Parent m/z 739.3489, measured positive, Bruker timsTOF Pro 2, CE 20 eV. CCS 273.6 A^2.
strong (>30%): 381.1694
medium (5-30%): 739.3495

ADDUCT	[2M+Na]+
NEUTRAL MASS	358.1794
FORMULA	C22H22N4O
FRAGMENTS	381.1694 C22H22N4NaO+
RDBE	14
